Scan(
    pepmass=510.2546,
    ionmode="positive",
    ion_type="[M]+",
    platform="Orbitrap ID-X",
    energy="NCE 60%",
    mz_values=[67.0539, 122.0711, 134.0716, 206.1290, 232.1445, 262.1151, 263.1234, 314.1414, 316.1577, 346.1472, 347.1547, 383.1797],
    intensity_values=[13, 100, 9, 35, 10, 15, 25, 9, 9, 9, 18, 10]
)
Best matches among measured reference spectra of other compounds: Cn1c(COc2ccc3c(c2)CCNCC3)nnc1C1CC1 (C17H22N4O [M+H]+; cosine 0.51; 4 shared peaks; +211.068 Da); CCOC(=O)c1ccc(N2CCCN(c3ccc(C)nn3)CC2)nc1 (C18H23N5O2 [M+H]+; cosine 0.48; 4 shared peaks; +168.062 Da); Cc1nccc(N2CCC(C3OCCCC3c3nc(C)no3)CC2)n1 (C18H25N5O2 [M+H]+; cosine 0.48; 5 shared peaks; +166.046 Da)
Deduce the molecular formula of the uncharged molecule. C27H32F2N6O2
Ion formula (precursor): C27H32F2N6O2+
Which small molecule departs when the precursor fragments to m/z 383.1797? C7H11O2
Output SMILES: CC(=O)N1CCc2c(c(N3CCCc4cc(-c5cnn(C)c5)c(C(F)F)cc43)nn2C2CCOCC2)C1
